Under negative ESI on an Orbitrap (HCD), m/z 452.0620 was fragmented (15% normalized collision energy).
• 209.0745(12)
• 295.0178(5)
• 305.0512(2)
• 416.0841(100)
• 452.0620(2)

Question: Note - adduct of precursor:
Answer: [M+Cl]-
Question: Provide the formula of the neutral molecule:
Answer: C20H20ClN3O3S
Question: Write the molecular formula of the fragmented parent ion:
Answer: C20H20Cl2N3O3S-
Question: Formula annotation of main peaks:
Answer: 416.0841 C20H19ClN3O3S-
Question: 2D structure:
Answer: O=C1C(N(Cc2ccc(OC)cc2)C(=S)NC)CC(=O)N1c1ccc(Cl)cc1
